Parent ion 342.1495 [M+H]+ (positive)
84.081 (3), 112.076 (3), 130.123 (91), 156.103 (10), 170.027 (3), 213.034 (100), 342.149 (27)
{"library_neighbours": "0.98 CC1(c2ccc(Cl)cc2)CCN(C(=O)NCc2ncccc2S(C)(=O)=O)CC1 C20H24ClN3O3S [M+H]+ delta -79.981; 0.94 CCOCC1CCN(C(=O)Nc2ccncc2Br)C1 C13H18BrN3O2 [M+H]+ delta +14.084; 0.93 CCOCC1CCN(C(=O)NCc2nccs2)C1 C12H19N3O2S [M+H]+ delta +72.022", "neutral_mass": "341.1409", "candidate_formulas": "C18H22F3NS (-0.8 ppm), C15H23N3O4S (+3.8 ppm), C14H25ClFNO5 (+5.0 ppm), C18H19F4NO (+5.7 ppm); 51 CHNOPSFCl formulas within 10 ppm", "formula": "C15H23N3O4S", "groups": "sulfone; urea; pyridine; pyrrolidine", "smiles": "CCOCC1CCN(C(=O)NCc2ncccc2S(C)(=O)=O)C1", "instrument": "Bruker timsTOF Pro 2", "collision_energy": "20 eV"}
